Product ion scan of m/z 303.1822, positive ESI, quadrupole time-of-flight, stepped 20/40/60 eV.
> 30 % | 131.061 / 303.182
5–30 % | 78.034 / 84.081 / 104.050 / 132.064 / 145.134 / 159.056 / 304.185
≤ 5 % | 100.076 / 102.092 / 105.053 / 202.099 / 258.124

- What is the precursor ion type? [M+H]+
- What's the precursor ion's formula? C16H23N4O2+
- Fragment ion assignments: 159.056 C9H7N2O+; 131.061 C8H7N2+; 104.050 C7H6N+
- Class-specific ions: 100.076 = methylene-morpholinium
- Predicted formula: C16H22N4O2
- Compute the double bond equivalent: 8
- Substructures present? amide, tertiary amine, pyridine, morpholine, pyrazole
- SMILES: CN(C)CC1CN(C(=O)Cc2cnn3ccccc23)CCO1
